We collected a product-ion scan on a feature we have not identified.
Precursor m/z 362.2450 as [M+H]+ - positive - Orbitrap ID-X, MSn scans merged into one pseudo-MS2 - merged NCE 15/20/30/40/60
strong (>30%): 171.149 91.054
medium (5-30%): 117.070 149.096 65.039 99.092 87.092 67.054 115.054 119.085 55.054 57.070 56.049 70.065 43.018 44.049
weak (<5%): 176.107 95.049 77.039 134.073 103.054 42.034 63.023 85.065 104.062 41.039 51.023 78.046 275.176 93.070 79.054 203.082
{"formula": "C20H31N3O3", "smiles": "COc1ccc(C)cc1C(C)NC(=O)N1CCN(C2CCOCC2)CC1"}
